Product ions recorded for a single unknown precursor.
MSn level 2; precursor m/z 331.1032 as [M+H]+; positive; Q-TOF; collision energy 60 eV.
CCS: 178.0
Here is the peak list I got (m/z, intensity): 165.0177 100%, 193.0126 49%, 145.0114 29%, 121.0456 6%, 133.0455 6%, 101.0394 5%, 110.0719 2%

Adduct [M+H]+ -> M = 331.1032 - 1.0073 = 330.0959 Da
Candidates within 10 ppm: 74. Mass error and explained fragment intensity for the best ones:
C10H15ClN8O3 +1.1 ppm, 100%
C16H15FN4OS +2.6 ppm, 100%
C12H20F2O6S +3.2 ppm, 100%
Fragment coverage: C16H15FN4OS equals C10H15ClN8O3. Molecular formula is C16H15FN4OS (+2.6 ppm, RDBE 11).
My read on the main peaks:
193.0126 C10H6FOS+, loss of C6H10N4
165.0177 C9H6FS+, loss of C7H10N4O
Substructure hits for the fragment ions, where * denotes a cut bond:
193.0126 *C(=O)c1sc2cccc(F)c2c1C
165.0177 *c1sc2cccc(F)c2c1C
Correct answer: Cc1c(C(=O)N2CCn3c(C)nnc3C2)sc2cccc(F)c12 with formula C16H15FN4OS
